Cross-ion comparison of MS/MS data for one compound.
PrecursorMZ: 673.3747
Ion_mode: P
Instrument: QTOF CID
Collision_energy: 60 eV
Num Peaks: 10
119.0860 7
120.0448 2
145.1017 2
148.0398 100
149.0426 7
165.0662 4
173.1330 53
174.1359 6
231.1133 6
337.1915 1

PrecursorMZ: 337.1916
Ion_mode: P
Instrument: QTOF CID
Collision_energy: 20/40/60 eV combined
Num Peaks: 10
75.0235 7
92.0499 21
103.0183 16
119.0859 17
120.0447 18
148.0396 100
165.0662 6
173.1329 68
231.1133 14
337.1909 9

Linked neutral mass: 336.1837 from 673.3747 as [2M+H]+, 336.1843 from 337.1916 as [M+H]+
1. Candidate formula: C21H24N2O2
2. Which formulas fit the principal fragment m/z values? from the [2M+H]+ precursor, 231.1133 C13H15N2O2+; 173.1330 C13H17+; 165.0662 C8H9N2O2+; 148.0398 C8H6NO2+; 119.0860 C9H11+
3. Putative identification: 3-[2-(2,3-dimethylphenyl)piperidine-1-carbonyl]benzamide
4. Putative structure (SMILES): Cc1cccc(C2CCCCN2C(=O)c2cccc(C(N)=O)c2)c1C
